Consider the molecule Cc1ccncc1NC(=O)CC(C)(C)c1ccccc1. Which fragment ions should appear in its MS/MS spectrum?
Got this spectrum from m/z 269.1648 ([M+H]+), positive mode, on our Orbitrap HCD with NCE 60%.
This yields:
82.0649   63
91.0540   106
108.0680   42
109.0759   999
110.0599   62
119.0854   92
135.0552   113
149.0708   48
